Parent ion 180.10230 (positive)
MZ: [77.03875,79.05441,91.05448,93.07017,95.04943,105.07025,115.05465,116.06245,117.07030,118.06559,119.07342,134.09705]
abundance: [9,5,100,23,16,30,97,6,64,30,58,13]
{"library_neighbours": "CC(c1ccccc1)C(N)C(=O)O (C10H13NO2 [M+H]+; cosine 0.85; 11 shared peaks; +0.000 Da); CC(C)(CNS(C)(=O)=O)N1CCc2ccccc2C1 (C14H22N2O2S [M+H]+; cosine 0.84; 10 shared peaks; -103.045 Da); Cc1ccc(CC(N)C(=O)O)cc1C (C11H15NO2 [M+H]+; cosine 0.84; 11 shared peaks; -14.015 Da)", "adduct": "[M+H]+", "neutral_mass": "179.0946", "formula": "C10H13NO2", "precursor_ion": "C10H14NO2+", "smiles": "Cc1ccccc1CC(N)C(=O)O", "name": "2-Amino-3-(o-tolyl)propanoic acid", "instrument": "Orbitrap ID-X", "collision_energy": "60% (normalized)"}
